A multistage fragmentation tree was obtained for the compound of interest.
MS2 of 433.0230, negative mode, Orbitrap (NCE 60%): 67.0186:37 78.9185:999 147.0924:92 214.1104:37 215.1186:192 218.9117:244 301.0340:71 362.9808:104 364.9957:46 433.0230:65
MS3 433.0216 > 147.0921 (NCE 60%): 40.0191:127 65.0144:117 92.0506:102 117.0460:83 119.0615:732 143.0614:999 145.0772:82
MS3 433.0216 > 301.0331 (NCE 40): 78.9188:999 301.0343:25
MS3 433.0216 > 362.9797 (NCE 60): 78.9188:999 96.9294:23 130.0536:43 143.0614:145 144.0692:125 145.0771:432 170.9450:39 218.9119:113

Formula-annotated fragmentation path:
C19H18BrN2O3S- -(C10H7BrO3S)-> C9H11N2-
C19H18BrN2O3S- -(C4H6O)-> C15H12BrN2O2S-
Which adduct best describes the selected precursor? [M-H]-. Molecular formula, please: C19H19BrN2O3S. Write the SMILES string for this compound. O=C(C1CC1)N1CCCc2ccc(NS(=O)(=O)c3ccc(Br)cc3)cc21.
